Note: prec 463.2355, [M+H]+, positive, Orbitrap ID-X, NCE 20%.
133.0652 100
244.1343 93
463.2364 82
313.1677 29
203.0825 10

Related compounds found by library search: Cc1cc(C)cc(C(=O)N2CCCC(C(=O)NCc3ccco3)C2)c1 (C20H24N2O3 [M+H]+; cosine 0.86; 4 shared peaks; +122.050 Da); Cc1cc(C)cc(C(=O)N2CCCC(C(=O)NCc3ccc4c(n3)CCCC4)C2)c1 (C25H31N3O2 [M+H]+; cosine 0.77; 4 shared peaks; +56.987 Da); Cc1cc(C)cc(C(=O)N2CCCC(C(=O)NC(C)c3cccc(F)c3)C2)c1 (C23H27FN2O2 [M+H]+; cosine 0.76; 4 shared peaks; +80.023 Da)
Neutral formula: C26H30N4O4
What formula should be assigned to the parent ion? C26H31N4O4+
SMILES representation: Cc1cc(C)cc(C(=O)N2CCCC(C(=O)NCc3cccc(C4(C)NC(=O)NC4=O)c3)C2)c1
